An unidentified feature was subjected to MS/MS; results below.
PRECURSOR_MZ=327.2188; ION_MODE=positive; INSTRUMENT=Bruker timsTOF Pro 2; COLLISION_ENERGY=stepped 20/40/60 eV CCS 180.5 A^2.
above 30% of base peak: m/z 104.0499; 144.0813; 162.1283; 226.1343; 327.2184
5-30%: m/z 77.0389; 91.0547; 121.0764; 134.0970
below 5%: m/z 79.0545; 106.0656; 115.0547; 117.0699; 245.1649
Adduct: [M+H]+
Formula: C19H26N4O
Smiles: CCN(CC)C(=O)C(c1ccccc1)N1CC(n2cc(C)cn2)C1
Name: N,N-diethyl-2-[3-(4-methyl-1H-pyrazol-1-yl)azetidin-1-yl]-2-phenylacetamide
